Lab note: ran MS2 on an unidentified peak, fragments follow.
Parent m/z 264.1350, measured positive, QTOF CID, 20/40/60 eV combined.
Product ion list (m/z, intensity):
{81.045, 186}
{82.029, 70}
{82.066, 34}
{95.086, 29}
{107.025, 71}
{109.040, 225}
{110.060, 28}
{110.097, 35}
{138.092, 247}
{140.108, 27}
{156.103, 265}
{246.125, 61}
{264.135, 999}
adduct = [M+H]+
fragments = 156.103 C8H14NO2+; 138.092 C8H12NO+; 109.040 C5H5N2O+; 107.025 C5H3N2O+; 81.045 C4H5N2+
formula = C13H17N3O3
groups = carboxylic acid, amide, piperidine
smiles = c1cnncc1C(=O)N1CCCCC1CCC(=O)O
